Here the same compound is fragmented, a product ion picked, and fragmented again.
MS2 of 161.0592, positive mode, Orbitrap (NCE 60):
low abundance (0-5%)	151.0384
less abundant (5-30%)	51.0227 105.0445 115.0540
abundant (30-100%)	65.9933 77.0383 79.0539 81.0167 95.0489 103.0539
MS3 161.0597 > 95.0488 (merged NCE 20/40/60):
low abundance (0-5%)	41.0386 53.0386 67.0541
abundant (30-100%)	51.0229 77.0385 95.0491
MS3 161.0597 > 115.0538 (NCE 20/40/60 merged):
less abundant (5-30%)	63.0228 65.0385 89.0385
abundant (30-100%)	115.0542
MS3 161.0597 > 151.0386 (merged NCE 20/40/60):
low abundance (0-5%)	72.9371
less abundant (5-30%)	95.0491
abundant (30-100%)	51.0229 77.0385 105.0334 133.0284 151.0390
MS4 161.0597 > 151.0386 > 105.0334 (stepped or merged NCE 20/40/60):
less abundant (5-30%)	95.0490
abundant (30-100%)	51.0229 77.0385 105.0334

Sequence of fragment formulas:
C10H9O2+ -(C4H2O)-> C6H7O+
C10H9O2+ -(CH2O2)-> C9H7+
1. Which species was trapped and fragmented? [M+H-H2O]+
2. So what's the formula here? C10H10O3
3. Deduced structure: CC1COc2c(C(=O)O)cccc21
